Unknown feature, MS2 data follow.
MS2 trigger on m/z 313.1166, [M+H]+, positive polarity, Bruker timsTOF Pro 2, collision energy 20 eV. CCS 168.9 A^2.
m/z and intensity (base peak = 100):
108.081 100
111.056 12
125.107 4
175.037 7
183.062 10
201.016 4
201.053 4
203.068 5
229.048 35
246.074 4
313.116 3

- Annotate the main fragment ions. 229.048 C11H8F3O2+; 183.062 C10H9F2O+; 111.056 C5H7N2O+
- Seeing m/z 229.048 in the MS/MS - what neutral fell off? C4H8N2
- Chemical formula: C15H15F3N2O2
- Resolved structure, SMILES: C=CCOc1ccc(C(F)(F)F)cc1C(=O)NCC(C)C#N
